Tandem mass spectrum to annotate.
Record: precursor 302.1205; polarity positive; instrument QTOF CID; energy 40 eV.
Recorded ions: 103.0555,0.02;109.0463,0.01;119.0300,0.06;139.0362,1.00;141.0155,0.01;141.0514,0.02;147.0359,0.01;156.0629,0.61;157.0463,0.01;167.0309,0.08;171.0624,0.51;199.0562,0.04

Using [M+H]+, the arithmetic 302.1205 - 1.0073 gives 301.1132 Da for M.
Elemental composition C14H17F2NO4 (+2.2 ppm, RDBE 6), picked from 39 formulas within 10 ppm.
Identify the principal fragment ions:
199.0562 C10H9F2O2+, loss of C4H9NO2
171.0624 C9H9F2O+, loss of C5H9NO3
167.0309 C9H5F2O+, loss of C5H13NO3
156.0629 C8H8F2N+, loss of C6H10O4
139.0362 C8H5F2+, loss of C6H13NO4
Substructure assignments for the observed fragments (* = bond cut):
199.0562 *C(C)(C(=O)OC)c1cc(F)ccc1F
171.0624 *C(=O)C(*)(C)c1cc(F)ccc1F
167.0309 *C(=O)C(*)(C)c1cc(F)ccc1F
156.0629 *NC(*)(C)c1cc(F)ccc1F
With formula C14H17F2NO4, the structure that explains the spectrum is COC(=O)C(C)(NC(=O)C(C)OC)c1cc(F)ccc1F.
Remember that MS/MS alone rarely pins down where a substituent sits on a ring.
